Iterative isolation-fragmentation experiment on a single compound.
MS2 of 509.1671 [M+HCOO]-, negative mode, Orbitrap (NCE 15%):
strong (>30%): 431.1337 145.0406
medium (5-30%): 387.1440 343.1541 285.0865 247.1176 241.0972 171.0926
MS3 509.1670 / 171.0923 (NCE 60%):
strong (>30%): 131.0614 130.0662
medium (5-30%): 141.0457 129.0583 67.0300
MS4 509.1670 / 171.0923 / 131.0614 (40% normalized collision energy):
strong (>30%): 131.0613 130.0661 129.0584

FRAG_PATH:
C25H25N4O8-, minus C14H14N2O8 gives C11H11N2-, minus C3H4 gives C8H7N2-
Neutral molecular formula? C24H24N4O6. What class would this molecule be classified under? Organic acids and derivatives > Carboxylic acids and derivatives > Amino acids, peptides, and analogues. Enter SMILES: COC(=O)C(CC1(O)c2ccccc2N2C(=O)C(C)(C)N(O)C21)n1cnc2ccccc2c1=O. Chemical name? Tryptoquivaline R.
